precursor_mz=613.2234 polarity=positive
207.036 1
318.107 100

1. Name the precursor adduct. [2M+Na]+
2. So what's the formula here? C13H17N3O5
3. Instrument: Bruker timsTOF Pro 2
4. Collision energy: 20 eV
5. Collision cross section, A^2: 224.9
